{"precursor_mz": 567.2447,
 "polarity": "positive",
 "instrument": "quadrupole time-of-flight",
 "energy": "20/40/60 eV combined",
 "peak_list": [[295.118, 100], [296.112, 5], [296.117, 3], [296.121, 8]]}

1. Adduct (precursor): [2M+Na]+
2. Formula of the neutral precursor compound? C14H16N4O2
3. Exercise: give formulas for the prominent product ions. 295.118 C14H16N4NaO2+
